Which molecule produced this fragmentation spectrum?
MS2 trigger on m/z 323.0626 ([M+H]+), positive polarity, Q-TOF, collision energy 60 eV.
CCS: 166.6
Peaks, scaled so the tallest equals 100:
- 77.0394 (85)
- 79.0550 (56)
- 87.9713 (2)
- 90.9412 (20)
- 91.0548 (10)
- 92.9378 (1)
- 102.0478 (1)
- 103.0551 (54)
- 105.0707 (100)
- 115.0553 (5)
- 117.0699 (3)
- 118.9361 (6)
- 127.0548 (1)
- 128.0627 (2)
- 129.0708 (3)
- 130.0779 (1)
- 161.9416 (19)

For [M+H]+ the neutral molecule weighs 323.0626 - 1.0073 = 322.0553.
Accurate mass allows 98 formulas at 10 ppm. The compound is C15H15ClN2O2S (+3.3 ppm, 9 rings plus double bonds).
Explained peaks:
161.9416 C4HClNO2S+, loss of C11H15N
118.9361 C3ClOS+, loss of C12H16N2O
105.0707 C8H9+, loss of C7H7ClN2O2S
103.0551 C8H7+, loss of C7H9ClN2O2S
91.0548 C7H7+, loss of C8H9ClN2O2S; benzyl/tropylium
79.0550 C6H7+, loss of C9H9ClN2O2S
77.0394 C6H5+, loss of C9H11ClN2O2S; phenyl
Matched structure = 4-chloro-3-hydroxy-N-(2-phenylethyl)-N-(prop-2-en-1-yl)-1,2-thiazole-5-carboxamide, C15H15ClN2O2S, C=CCN(CCc1ccccc1)C(=O)c1snc(O)c1Cl
